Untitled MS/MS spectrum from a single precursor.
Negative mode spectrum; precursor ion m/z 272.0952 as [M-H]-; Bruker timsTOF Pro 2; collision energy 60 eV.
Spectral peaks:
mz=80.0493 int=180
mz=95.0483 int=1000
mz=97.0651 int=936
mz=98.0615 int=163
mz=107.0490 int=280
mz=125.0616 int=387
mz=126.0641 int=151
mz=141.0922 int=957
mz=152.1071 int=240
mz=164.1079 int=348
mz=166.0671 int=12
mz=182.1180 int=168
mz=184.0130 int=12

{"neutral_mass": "273.1035", "precursor_ion": "C12H18NO4S-", "formula": "C12H19NO4S", "groups": "carboxylic acid, amide, thioether", "smiles": "O=C(CC1CCCCO1)NC1(C(=O)O)CCSC1"}
